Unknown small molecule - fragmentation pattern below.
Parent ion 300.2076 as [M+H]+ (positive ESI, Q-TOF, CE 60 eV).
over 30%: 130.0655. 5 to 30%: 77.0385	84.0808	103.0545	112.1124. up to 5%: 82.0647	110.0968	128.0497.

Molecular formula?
C18H25N3O
Structure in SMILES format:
CCN1CCC(NC(=O)CCc2c[nH]c3ccccc23)CC1
